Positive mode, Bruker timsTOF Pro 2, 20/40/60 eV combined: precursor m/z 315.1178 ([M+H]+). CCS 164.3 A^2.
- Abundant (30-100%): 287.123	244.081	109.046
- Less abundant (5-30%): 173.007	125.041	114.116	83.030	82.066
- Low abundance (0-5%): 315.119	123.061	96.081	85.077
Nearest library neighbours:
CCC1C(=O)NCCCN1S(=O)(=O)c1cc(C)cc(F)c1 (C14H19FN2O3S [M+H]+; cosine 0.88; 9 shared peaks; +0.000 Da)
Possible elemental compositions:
C14H19FN2O3S (+1.5 ppm), C15H20FO4P (+7.0 ppm), C16H17F3O3 (-7.8 ppm); 50 CHNOPSFCl formulas within 10 ppm
Predicted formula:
C14H19FN2O3S
Any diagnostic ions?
109.046 = fluorobenzyl
Proposed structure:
CCC1C(=O)NCCCN1S(=O)(=O)c1c(C)cccc1F
